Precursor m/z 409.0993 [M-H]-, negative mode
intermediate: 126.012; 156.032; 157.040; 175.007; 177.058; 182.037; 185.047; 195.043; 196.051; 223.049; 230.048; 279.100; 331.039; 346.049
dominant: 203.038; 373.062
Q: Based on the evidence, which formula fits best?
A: C20H16ClFN6O
Q: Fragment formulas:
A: 373.062 C19H10ClN6O-; 203.038 C9H4FN4O-; 177.058 C8H6FN4-
Q: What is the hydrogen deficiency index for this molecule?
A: 15
Q: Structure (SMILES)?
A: n1(-c2cccc(Cl)c2)ncc(C(=O)Nc2cc(-c3nc[nH]n3)ccc2F)c1CC
Q: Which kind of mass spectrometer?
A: Bruker timsTOF Pro 2
Q: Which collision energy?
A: 60 eV
Q: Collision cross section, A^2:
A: 190.5
